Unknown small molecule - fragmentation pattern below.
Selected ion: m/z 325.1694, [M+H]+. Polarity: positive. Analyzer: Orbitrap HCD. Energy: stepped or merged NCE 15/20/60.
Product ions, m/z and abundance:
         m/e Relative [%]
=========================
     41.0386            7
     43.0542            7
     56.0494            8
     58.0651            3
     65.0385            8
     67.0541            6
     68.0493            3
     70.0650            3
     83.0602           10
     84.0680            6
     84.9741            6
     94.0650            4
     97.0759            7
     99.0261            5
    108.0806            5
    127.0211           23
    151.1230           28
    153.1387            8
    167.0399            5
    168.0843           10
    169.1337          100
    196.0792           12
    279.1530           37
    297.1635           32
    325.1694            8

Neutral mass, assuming [M+H]+: 325.1694 - 1.0073 = 324.1621 Da.
Accurate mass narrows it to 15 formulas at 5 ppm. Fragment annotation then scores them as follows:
C15H24N4O2S +0.4 ppm, 100%
C13H26FN2O4P +2.2 ppm, 72%
C12H25FN4O3S -3.1 ppm, 76%
C13H29N2O3PS -4.7 ppm, 75%
Result: C15H24N4O2S explains the most MS/MS signal at +0.4 ppm, RDBE 6.
Main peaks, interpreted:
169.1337 C9H17N2O+, loss of C6H8N2OS
153.1387 C9H17N2+, loss of C6H8N2O2S
151.1230 C9H15N2+, loss of C6H10N2O2S
83.0602 C4H7N2+, loss of C11H18N2O2S
65.0385 C5H5+, loss of C10H20N4O2S
56.0494 C3H6N+, loss of C12H19N3O2S
43.0542 C3H7+, loss of C12H18N4O2S
Structural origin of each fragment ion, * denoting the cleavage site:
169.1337 *N1CCN(CC(O)C2CC2)CC1
153.1387 *C(CN1CCN(*)CC1)C1CC1
151.1230 *C(CN1CCN(*)CC1)C1CC1
83.0602 *N1CCN(*)CC1
Record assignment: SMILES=CCCc1nnsc1C(=O)N1CCN(CC(O)C2CC2)CC1; formula=C15H24N4O2S
